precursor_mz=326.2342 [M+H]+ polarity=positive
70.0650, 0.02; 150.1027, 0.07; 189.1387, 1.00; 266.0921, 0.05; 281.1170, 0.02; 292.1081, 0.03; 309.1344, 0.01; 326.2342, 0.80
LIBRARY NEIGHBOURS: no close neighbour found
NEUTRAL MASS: 325.2266
FORMULA: C19H27N5
FRAGMENTS: 189.1387 C12H17N2+, 150.1027 C8H12N3+
NAME: Dapiprazole
SMILES: Cc1ccccc1N1CCN(CCc2nnc3n2CCCC3)CC1
INSTRUMENT: Orbitrap ID-X
COLLISION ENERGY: NCE 20
